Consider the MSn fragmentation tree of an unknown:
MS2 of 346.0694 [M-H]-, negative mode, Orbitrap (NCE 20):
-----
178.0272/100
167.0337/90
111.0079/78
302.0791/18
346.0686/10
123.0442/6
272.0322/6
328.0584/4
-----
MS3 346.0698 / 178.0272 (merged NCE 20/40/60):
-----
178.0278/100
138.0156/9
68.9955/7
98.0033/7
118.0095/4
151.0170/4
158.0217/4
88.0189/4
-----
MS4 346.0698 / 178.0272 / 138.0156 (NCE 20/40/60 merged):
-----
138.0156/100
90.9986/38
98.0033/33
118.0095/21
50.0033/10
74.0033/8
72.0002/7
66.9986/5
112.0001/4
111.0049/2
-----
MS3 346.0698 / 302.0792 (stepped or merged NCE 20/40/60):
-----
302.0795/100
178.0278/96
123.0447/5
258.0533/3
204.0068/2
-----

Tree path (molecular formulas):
C15H12F4NO4-, minus CO2 gives C14H12F4NO2-
formula: C15H13F4NO4
smiles: O=C(O)C1C2CCC(O2)C1C(=O)Nc1ccc(F)c(C(F)(F)F)c1
